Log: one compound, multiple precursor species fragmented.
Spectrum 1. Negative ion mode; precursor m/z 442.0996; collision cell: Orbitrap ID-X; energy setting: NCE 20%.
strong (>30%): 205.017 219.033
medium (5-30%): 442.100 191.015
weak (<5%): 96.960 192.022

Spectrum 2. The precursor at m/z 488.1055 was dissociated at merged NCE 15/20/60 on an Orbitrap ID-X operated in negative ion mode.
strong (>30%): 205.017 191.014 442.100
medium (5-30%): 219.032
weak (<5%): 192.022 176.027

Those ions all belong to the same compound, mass 443.1069 from 442.0996 as [M-H]-; 443.1073 from 488.1055 as [M+HCOO]-.
{"formula": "C22H22ClN3O3S", "fragments": "from the [M+HCOO]- precursor, 442.100 C22H21ClN3O3S-, 219.032 C11H8ClN2O-, 205.017 C10H6ClN2O-", "smiles": "C1CCCc2cc(S(=O)(=O)NCCn3nc(-c4ccc(Cl)cc4)ccc3=O)ccc21"}
